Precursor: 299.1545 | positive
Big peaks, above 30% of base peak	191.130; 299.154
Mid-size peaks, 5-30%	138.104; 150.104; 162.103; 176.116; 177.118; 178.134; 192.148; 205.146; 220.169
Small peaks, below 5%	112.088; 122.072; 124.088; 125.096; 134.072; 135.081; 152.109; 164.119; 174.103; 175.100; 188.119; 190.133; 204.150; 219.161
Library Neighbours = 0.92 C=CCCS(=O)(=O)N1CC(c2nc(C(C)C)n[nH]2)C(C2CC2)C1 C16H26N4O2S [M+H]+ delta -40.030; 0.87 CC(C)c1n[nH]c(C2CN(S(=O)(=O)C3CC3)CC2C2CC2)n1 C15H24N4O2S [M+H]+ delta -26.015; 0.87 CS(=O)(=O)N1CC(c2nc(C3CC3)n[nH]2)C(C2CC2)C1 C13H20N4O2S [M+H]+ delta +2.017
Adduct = [M+H]+
Candidate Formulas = C21H18N2 (+0.8 ppm), C8H17F3N8O (-1.7 ppm), C14H28Cl2O2 (+2.0 ppm), C13H22N4O2S (+2.9 ppm), C8H23ClN8S (+5.8 ppm); 27 CHNOPSFCl formulas within 10 ppm
Formula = C13H22N4O2S
Fragments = 220.169 C12H20N4+, 205.146 C11H17N4+, 191.130 C10H15N4+, 178.134 C10H16N3+, 162.103 C9H12N3+, 150.104 C8H12N3+, 138.104 C7H12N3+, 112.088 C5H10N3+
Smiles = c1(C2CN(S(C)(=O)=O)CC2C2CC2)nc(C(C)C)n[nH]1
Name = rac-5-[(3R,4R)-4-cyclopropyl-1-methanesulfonylpyrrolidin-3-yl]-3-(propan-2-yl)-1H-1,2,4-triazole
Instrument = Bruker timsTOF Pro 2
Collision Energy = 20/40/60 eV combined
